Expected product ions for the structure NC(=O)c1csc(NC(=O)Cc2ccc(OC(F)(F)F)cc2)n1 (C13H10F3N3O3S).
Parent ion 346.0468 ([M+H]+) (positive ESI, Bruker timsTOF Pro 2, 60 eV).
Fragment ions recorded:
high [30-100%]:
126.997 175.037 [C8H6F3O+]
mid [5-30%]:
99.001 [C3H3N2S+] 109.045
low [0-5%]:
68.995 [CF3+] 71.991
CCS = 176.3
